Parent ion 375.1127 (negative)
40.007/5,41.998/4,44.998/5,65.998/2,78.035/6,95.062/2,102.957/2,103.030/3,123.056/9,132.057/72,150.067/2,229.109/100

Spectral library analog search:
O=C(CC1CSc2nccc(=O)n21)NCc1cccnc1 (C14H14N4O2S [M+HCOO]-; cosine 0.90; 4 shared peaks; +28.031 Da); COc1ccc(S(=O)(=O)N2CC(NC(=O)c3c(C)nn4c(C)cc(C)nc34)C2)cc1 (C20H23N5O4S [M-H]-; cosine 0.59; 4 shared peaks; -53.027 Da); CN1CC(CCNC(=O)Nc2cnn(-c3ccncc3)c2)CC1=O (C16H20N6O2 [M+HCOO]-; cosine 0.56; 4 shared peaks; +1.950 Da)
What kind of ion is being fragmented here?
[M+HCOO]-
Candidate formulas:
C16H18N4O2S (-1.7 ppm), C17H24Cl2O2 (-2.5 ppm), C17H19N2O3P (+3.5 ppm), C10H24Cl2N6S (-4.6 ppm), C15H23Cl2F3 (+4.9 ppm); 30 CHNOPSFCl formulas within 5 ppm
Proposed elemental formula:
C16H18N4O2S
Which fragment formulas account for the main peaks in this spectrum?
229.109 C12H13N4O-; 123.056 C6H7N2O-; 103.030 C6H3N2-; 78.035 C5H4N-; 41.998 CNO-
Instrument:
Orbitrap ID-X, MSn scans merged into one pseudo-MS2
Energy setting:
merged NCE 15/20/40/60
